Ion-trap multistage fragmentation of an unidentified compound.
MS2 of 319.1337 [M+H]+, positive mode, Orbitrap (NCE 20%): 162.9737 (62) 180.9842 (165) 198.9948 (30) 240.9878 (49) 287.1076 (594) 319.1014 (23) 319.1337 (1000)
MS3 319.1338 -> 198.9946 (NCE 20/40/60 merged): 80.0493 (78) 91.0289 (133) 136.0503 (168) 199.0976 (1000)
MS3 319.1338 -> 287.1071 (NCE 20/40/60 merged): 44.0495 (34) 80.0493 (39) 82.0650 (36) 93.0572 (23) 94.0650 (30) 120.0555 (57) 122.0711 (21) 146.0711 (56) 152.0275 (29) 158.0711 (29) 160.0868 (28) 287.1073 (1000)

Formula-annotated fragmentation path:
C14H19N6OS+ -(CH4O)-> C13H15N6S+
Formula	C14H18N6OS
Smiles	COCc1nsc(N2CC3CN(c4cnccn4)CC3C2)n1
